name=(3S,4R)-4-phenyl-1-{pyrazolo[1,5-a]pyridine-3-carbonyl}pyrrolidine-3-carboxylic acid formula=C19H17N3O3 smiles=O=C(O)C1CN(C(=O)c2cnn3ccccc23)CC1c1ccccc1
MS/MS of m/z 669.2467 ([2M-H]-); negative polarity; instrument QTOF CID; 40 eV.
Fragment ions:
high [>30%] | 334.1198
mid [5-30%] | 117.0702	160.0512	290.1306
Ion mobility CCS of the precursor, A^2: 251.0
